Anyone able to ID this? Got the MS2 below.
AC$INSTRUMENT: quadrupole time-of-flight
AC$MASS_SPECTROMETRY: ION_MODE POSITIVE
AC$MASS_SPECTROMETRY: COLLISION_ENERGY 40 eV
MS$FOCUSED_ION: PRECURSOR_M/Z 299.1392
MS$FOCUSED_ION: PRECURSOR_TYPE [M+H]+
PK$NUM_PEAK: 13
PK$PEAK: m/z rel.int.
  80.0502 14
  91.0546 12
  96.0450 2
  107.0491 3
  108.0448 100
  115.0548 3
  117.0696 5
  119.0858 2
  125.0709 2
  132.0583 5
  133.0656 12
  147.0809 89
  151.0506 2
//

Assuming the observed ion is [M+H]+, M is 299.1392 - 1.0073 = 298.1319 Da.
Elemental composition C17H18N2O3 (+0.6 ppm, RDBE 10), picked from 34 formulas within 10 ppm.
With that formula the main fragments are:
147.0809 C10H11O+, loss of C7H8N2O2
133.0656 C9H9O+, loss of C8H10N2O2
108.0448 C6H6NO+, loss of C11H13NO2
91.0546 C7H7+, loss of C10H12N2O3; benzyl/tropylium
80.0502 C5H6N+, loss of C12H13NO3
Parts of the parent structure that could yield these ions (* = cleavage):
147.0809 *C1CCc2ccc(OC)cc21
108.0448 *Cc1ccc(O)nc1
80.0502 *c1ccc(*)nc1
Structure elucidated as COc1ccc2c(c1)C(C(=O)NCc1ccc(O)nc1)CC2; its formula is C17H18N2O3.
